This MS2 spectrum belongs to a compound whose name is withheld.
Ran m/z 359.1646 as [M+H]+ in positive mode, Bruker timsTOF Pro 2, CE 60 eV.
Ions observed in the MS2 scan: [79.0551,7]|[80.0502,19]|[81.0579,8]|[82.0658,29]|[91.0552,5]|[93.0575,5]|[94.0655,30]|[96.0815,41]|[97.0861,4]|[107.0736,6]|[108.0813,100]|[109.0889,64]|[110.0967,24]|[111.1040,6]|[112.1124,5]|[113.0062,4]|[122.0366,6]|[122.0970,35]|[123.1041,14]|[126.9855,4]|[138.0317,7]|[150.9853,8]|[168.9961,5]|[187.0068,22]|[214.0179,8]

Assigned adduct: [M+H]+. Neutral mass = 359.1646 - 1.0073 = 358.1573 Da.
There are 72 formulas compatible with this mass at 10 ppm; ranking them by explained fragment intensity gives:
C16H26N2O5S +3.0 ppm, 99%
C15H24FN4O3P +0.9 ppm, 97%
C14H20F2N6O3 +2.3 ppm, 95%
C17H22N6OS -0.7 ppm, 94%
Second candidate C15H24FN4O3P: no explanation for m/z 113.0062. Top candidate C16H26N2O5S: C5H5OS+.
Taking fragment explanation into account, C16H26N2O5S ranks highest (+3.0 ppm; RDBE 5).
Product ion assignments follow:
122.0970 C8H12N+, loss of C8H15NO5S
109.0889 C7H11N+, loss of C9H16NO5S
108.0813 C7H10N+, loss of C9H17NO5S
96.0815 C6H10N+, loss of C10H17NO5S
94.0655 C6H8N+, loss of C10H19NO5S
The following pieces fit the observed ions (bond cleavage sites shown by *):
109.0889 *CCC1CCN(*)CC1
108.0813 *CCC1CCN(*)CC1
96.0815 *CC1CCN(*)CC1
94.0655 *CC1CCN(*)CC1
The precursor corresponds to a C16H26N2O5S species with structure CNCCC1CCN(S(=O)(=O)c2c(C)oc(C)c2C(=O)OC)CC1.
